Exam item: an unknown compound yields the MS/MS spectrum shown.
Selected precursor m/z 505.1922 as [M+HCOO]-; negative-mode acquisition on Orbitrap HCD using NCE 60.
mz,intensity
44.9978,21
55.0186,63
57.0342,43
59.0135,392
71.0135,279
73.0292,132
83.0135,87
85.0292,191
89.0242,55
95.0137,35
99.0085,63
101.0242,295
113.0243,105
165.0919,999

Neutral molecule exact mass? 460.1945
Deduce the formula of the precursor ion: C22H33O13-
Major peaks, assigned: 165.0919 C10H13O2-, 101.0242 C4H5O3-, 85.0292 C4H5O2-, 71.0135 C3H3O2-, 59.0135 C2H3O2-
Identify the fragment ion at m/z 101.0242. C4H5O3-
Anyone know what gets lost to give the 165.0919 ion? C12H20O11
What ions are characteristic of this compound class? 113.0243 = hexuronic-acid or hexose ring fragment; 59.0135 = acetate or sugar cross-ring ion
Chemical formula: C21H32O11
DBE: 6
Is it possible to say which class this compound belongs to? Fatty acyl glycosides
Classify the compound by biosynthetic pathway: Shikimates and Phenylpropanoids; Phenylethanoids (C6-C2)
Functional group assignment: phenol, alcohol, glycoside, benzene ring
Which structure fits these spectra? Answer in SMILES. CC(CCc1ccc(O)cc1)OC1OC(COC2OC(CO)C(O)C2O)C(O)C(O)C1O
Has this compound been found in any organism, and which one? Betula platyphylla, Betula pendula
